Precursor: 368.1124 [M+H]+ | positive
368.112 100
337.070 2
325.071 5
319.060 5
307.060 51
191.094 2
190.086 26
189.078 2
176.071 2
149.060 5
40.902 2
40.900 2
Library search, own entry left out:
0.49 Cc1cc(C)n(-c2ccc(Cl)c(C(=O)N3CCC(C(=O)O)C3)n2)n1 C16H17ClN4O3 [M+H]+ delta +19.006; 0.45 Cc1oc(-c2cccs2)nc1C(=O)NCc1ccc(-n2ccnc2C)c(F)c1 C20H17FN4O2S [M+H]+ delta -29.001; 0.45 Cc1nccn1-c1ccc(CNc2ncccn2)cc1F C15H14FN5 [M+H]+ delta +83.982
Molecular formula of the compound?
C20H17NO6
Give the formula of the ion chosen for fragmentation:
C20H18NO6+
Exercise: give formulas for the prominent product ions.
325.071 C18H13O6+; 319.060 C19H11O5+; 307.060 C18H11O5+; 190.086 C11H12NO2+; 149.060 C9H9O2+
Detected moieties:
lactone, tertiary amine, benzene ring
Molecular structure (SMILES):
CN1CCc2cc3c(cc2C1C1OC(=O)c2c1ccc1c2OCO1)OCO3
Identity:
bicuculline
Usual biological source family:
Papaveraceae
MS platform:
Orbitrap ID-X
Energy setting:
NCE 20%
